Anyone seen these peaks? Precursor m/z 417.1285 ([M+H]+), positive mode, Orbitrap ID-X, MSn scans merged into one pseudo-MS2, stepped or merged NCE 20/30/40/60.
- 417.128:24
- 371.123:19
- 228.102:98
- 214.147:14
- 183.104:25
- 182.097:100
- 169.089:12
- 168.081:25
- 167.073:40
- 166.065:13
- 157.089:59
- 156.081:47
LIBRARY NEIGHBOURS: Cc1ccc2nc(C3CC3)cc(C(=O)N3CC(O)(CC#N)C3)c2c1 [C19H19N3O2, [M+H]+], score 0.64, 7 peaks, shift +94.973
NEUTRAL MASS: 416.1206
CANDIDATE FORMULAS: C21H21FN2O4S (+1.5 ppm), C20H20N2O8 (-1.8 ppm), C16H31Cl2N2O2PS (-2.1 ppm), C10H22Cl2N10O4 (+2.3 ppm), C18H19F3N2O6 (+4.1 ppm); 106 CHNOPSFCl formulas within 5 ppm
FORMULA: C21H21FN2O4S
FRAGMENTS: 371.123 C20H20FN2O2S+, 228.102 C14H14NO2+, 214.147 C14H18N2+, 182.097 C13H12N+, 168.081 C12H10N+, 166.065 C12H8N+, 157.089 C11H11N+, 156.081 C11H10N+
NEUTRAL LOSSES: CH2O2 (formic acid (or H2O + CO)) to 371.123
SMILES: C1CC(N(C)S(=O)(=O)c2ccc(F)cc2)Cn2c1c(CC(=O)O)c1ccccc12
